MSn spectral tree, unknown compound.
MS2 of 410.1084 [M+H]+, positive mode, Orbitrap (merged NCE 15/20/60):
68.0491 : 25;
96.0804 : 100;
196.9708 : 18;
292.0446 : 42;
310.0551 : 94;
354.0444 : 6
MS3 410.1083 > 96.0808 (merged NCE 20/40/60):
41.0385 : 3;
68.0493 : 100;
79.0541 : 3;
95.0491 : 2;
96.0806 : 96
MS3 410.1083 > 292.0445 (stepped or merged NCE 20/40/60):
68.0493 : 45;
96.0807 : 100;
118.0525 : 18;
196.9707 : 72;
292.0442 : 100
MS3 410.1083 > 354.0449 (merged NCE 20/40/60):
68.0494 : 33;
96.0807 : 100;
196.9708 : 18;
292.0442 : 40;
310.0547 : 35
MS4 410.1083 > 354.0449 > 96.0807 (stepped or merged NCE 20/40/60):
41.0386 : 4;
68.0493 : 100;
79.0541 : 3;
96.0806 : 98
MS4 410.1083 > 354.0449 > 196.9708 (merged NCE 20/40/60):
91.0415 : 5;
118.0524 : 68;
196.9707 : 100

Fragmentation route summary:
C18H25BrN3O3+ -(C12H15BrN2O3)-> C6H10N+
C18H25BrN3O3+ -(C5H10O3)-> C13H15BrN3+
C18H25BrN3O3+ -(C4H8)-> C14H17BrN3O3+ -(C8H7BrN2O3)-> C6H10N+
C18H25BrN3O3+ -(C4H8)-> C14H17BrN3O3+ -(C7H11NO3)-> C7H6BrN2+
Q: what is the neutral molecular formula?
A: C18H24BrN3O3
Q: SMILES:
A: CC(C)(C)OC(=O)N1C2CCC(C2)C1C(=O)Nc1ccc(Br)cc1N
